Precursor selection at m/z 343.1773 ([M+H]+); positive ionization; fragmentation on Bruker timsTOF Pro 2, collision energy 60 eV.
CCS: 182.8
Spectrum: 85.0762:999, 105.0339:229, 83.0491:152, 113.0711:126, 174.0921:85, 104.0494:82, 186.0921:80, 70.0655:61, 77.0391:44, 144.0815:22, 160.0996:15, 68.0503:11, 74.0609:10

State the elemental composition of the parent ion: C18H23N4O3+
Give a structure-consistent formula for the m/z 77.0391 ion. C6H5+
Composition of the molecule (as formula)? C18H22N4O3
Output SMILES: Cc1oc(-c2ccccc2)nc1CCNC(=O)CN1CCNC(=O)C1
